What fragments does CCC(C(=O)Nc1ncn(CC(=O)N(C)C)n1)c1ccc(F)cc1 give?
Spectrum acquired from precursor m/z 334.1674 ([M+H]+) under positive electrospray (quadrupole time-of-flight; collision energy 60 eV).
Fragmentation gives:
m/e = 70.040; 83.029; 86.060; 97.051; 109.045; 125.046
rel. int. = 6; 6; 6; 14; 100; 3
